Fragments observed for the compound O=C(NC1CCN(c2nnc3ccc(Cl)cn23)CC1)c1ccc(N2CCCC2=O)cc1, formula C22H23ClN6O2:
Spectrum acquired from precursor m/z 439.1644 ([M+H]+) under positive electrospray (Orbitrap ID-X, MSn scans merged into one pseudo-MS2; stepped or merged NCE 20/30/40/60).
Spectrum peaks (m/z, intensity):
Product m/z|relative abundance
41.0386|0.04
69.0334|0.06
92.0494|0.03
104.0493|0.08
105.0572|0.04
115.0542|0.04
117.0572|0.05
120.0443|0.05
132.0443|0.06
160.0756|0.19
188.0705|1.00
439.1662|0.06
